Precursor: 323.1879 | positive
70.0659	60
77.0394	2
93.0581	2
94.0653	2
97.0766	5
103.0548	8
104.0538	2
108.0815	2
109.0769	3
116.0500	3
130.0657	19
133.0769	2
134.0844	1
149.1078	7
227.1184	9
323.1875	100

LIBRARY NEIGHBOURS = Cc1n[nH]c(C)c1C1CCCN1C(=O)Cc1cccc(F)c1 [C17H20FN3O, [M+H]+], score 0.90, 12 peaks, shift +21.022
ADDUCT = [M+H]+
NEUTRAL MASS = 322.1794
FORMULA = C19H22N4O
FRAGMENTS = 227.1184 C14H15N2O+; 149.1078 C9H13N2+; 130.0657 C9H8N+; 116.0500 C8H6N+; 109.0769 C6H9N2+; 103.0548 C8H7+; 97.0766 C5H9N2+; 70.0659 C4H8N+
SMILES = Cc1n[nH]c(C)c1C1CCCN1C(=O)CCc1ccc(C#N)cc1
NAME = 4-{3-[2-(3,5-dimethyl-1H-pyrazol-4-yl)pyrrolidin-1-yl]-3-oxopropyl}benzonitrile
INSTRUMENT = Bruker timsTOF Pro 2
COLLISION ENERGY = stepped 20/40/60 eV
CCS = 169.4
